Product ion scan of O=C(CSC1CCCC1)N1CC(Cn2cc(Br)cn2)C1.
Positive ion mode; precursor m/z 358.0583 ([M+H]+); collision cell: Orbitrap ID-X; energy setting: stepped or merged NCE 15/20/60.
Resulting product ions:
#mass	height	Ion
67.0541	10.9	C5H7+
69.0697	6.3	C5H9+
70.0650	6.2	C4H8N+
99.0261	2.4	C5H7S+
102.0370	7.0	C4H8NS+
119.0602	2.2	C7H7N2+
144.0476	4.1	C6H10NOS+
146.9551	3.7	C3H4BrN2+
158.9550	7.3	C4H4BrN2+
184.9708	3.0	C6H6BrN2+
198.9864	7.6	C7H8BrN2+
212.1104	3.0	C11H18NOS+
216.9971	9.2
247.9851	2.3	C7H11BrN3S+
289.9958	9.8	C9H13BrN3OS+
358.0577	100.0	C14H21BrN3OS+
